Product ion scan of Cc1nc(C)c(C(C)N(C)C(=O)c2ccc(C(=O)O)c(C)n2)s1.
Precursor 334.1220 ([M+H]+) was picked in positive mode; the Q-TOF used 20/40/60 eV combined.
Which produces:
90.034 <40>  93.034 <40>  99.027 <47>  108.045 <40>  114.038 <316>  118.030 <97>  136.040 <340>  140.054 <708>  154.051 <50>  164.035 <52>  221.093 <75>  334.122 <1000>
CCS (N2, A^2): 182.3
